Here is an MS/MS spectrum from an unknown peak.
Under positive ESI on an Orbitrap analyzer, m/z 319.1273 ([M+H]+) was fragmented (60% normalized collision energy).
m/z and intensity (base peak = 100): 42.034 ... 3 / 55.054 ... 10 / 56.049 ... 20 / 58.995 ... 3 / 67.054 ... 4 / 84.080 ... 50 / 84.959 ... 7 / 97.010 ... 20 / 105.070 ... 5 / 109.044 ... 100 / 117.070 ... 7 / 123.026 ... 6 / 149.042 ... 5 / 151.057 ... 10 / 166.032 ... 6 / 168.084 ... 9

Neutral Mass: 318.1202
Precursor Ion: C17H20FN2OS+
Fragments: 168.084 C9H14NS+; 166.032 C8H8NOS+; 151.057 C9H11S+; 109.044 C7H6F+; 97.010 C5H5S+; 84.080 C5H10N+; 56.049 C3H6N+; 55.054 C4H7+
Diagnostic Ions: 109.044 = fluorobenzyl; 84.080 = tetrahydropyridinium (piperidine type)
Formula: C17H19FN2OS
Rdbe: 9
Groups: urea, benzene ring, piperidine, thiophene, aryl fluoride
Smiles: O=C(NCc1ccc(F)cc1)N1CCC(c2cccs2)CC1
